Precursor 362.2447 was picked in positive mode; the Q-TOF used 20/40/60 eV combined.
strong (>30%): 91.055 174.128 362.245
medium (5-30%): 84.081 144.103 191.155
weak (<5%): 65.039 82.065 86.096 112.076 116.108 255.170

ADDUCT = [M+H]+
FORMULA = C20H31N3O3
SMILES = COCC(=O)NC(C(=O)NC1CCCN(Cc2ccccc2)C1)C(C)C
